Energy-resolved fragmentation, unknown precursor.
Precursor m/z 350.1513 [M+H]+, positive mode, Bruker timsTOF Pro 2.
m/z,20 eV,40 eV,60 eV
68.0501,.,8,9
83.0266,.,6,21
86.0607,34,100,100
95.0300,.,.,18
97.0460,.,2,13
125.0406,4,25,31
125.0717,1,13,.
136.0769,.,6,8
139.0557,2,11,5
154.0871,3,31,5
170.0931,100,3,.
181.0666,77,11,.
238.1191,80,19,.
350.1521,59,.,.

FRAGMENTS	238.1191 C11H16N3O3+, 181.0666 C10H10FO2+, 139.0557 C8H8FO+, 125.0406 C7H6FO+, 97.0460 C6H6F+, 95.0300 C6H4F+, 86.0607 C4H8NO+
FORMULA	C17H20FN3O4
SMILES	Cc1noc(C2CC(O)CN2C(=O)CCCOc2ccccc2F)n1
